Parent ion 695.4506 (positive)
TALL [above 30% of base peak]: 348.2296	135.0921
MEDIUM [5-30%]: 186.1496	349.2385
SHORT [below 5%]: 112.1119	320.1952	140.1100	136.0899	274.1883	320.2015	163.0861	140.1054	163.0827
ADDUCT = [2M+H]+
FORMULA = C19H29N3O3
SMILES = CCOC(=O)C1(C(C)C)CCN(C(=O)C2CCCc3nn(C)cc32)C1
INSTRUMENT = Bruker timsTOF Pro 2
COLLISION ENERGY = 60 eV
CCS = 276.3
